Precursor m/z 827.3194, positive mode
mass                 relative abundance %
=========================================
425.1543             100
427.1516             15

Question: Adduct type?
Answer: [2M+Na]+
Question: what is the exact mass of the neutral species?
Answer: 402.1647
Question: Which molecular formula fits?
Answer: C18H30N2O4S2
Question: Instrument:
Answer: Bruker timsTOF Pro 2
Question: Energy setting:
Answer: stepped 20/40/60 eV
Question: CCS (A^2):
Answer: 290.3
